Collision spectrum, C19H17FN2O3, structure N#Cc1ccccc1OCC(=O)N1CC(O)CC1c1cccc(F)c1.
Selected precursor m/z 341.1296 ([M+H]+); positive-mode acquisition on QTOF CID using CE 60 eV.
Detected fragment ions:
+++, above 30% of base peak: 102.034 [C7H4N+] 104.050 [C7H6N+] 109.045 [C7H6F+] 120.045 127.055 132.045 [C8H6NO+] 146.053 [C10H7F+] 147.061 [C10H8F+]
++, 5-30%: 75.023 [C6H3+] 77.039 [C6H5+] 83.037 [C4H5NO+] 92.050 [C6H6N+] 130.041 [C9H6O+] 145.045 [C10H6F+] 161.064 [C10H8FN+] 162.072 [C10H9FN+] 176.087 [C11H11FN+]
+, below 5%: 105.035 135.062 [C9H8F+] 159.061
